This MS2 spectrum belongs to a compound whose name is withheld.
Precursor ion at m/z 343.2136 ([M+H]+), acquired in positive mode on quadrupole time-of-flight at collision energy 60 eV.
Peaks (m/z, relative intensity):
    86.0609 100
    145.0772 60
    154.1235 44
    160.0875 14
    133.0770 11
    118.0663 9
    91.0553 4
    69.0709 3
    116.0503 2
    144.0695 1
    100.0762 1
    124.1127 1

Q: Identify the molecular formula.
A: C19H26N4O2
Q: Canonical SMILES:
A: Cc1ccc2[nH]c(CNC(=O)C3COCCN3CC3CCC3)nc2c1
